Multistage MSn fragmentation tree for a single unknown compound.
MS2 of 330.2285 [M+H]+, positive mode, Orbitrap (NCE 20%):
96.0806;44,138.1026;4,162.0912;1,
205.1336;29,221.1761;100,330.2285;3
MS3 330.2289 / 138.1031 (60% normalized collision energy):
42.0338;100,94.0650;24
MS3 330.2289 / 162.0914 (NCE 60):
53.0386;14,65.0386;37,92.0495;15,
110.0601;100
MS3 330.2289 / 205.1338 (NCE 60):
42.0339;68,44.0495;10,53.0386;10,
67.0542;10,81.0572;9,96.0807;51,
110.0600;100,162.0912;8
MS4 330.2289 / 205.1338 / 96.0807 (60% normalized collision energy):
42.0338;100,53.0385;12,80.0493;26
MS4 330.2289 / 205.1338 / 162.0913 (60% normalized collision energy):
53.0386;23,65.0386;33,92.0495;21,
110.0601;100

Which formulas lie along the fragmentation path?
C18H28N5O+, minus C11H16N2O gives C7H12N3+
C18H28N5O+, minus C8H16N4 gives C10H12NO+
C18H28N5O+, minus C6H11N3 gives C12H17N2O+, minus C6H7NO gives C6H10N+
C18H28N5O+, minus C6H11N3 gives C12H17N2O+, minus C2H5N gives C10H12NO+
1. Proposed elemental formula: C18H27N5O
2. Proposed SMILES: Cc1cccnc1OC1CCN(Cc2nnc(C(C)C)n2C)CC1
